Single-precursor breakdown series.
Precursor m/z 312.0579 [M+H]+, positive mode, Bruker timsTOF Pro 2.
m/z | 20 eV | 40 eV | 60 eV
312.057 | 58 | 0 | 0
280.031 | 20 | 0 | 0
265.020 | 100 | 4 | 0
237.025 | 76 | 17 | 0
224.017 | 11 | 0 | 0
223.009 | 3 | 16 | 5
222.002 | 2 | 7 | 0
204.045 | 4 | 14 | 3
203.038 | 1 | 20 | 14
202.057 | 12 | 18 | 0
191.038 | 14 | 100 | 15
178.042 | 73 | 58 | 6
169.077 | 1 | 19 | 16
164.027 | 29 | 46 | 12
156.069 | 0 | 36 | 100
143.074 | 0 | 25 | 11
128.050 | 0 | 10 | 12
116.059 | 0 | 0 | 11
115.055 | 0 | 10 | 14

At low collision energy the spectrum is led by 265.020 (C12H10ClN2OS+); at high energy, 156.069 (C10H8N2+) takes over.
FRAGMENTS	280.031 C12H11ClN3OS+; 265.020 C12H10ClN2OS+; 237.025 C11H10ClN2S+; 223.009 C10H8ClN2S+; 191.038 C10H8ClN2+; 156.069 C10H8N2+
FORMULA	C13H14ClN3O2S
NAME	2-{[1-(3-chloro-2-methylphenyl)-1H-imidazol-2-yl]sulfanyl}-N-methoxyacetamide
SMILES	CONC(=O)CSc1nccn1-c1cccc(Cl)c1C
